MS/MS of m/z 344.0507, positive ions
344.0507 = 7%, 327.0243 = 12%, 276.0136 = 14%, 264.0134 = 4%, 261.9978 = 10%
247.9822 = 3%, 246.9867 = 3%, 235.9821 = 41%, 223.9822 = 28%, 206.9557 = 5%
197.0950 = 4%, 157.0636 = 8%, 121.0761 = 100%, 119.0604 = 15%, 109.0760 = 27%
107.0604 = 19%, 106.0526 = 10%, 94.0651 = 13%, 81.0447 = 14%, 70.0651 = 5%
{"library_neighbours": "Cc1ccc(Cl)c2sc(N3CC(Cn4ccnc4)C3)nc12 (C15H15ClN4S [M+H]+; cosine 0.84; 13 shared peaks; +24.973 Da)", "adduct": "[M+H]+", "neutral_mass": "343.0433", "formula": "C15H14BrN5", "rdbe": "11", "smiles": "Brc1ccc2ncnc(N3CC(Cn4ccnc4)C3)c2c1", "instrument": "Orbitrap ID-X", "collision_energy": "NCE 45"}
